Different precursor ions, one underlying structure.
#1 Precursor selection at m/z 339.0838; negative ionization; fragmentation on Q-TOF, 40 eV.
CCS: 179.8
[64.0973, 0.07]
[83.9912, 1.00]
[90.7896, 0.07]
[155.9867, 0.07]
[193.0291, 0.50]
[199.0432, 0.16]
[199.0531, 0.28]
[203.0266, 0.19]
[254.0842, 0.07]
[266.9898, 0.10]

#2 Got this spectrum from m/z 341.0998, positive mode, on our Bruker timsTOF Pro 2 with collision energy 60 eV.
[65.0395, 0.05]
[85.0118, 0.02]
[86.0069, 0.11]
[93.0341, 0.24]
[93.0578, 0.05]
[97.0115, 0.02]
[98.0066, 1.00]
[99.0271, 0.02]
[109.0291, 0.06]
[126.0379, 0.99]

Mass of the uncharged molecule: 340.0911 from 339.0838 as [M-H]-, 340.0925 from 341.0998 as [M+H]+.
FORMULA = C15H20N2O3S2
FRAGMENTS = from the [M-H]- precursor, 266.9898 C10H7N2O3S2-; 199.0432 C9H11O3S-; 83.9912 C3H2NS-
SMILES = CCC(NS(=O)(=O)c1ccc(OC(C)C)cc1)c1nccs1
